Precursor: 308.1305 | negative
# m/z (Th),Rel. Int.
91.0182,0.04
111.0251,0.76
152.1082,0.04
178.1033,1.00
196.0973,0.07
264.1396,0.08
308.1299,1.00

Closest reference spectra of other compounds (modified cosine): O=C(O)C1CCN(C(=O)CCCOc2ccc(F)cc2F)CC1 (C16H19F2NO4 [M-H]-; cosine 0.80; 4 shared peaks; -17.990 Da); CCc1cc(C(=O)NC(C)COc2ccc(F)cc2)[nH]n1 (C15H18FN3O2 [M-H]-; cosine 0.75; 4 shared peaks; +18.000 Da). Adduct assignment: [M-H]-. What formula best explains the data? C16H20FNO4. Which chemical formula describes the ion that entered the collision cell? C16H19FNO4-. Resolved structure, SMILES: CC(C)(Oc1ccc(F)cc1)C(=O)N1CCCC(C(=O)O)C1. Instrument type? Bruker timsTOF Pro 2. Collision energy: stepped 20/40/60 eV. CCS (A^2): 184.9.
